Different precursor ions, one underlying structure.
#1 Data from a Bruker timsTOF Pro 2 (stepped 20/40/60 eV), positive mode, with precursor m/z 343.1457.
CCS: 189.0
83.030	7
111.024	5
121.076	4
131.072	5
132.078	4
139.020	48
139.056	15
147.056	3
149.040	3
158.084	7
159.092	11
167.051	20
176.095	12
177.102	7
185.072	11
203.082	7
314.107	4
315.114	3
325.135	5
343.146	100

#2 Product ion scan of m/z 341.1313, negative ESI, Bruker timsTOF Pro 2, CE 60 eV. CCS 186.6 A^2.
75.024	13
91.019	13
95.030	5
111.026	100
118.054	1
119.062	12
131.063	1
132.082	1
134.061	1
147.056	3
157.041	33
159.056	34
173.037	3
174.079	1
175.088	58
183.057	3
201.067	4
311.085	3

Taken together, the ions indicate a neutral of 342.1384 from 343.1457 as [M+H]+, 342.1386 from 341.1313 as [M-H]-.
Question: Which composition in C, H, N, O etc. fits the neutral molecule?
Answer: C19H19FN2O3
Question: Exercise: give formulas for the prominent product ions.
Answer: from the [M+H]+ precursor, 176.095 C10H12N2O+, 167.051 C9H8FO2+, 159.092 C10H11N2+, 139.056 C8H8FO+, 139.020 C7H4FO2+
Question: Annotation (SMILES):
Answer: CCOc1c(F)cccc1C(=O)Nc1ccc2c(c1)CCCC(=O)N2
Question: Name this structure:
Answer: 2-ethoxy-3-fluoro-N-(2-oxo-2,3,4,5-tetrahydro-1H-1-benzazepin-7-yl)benzamide
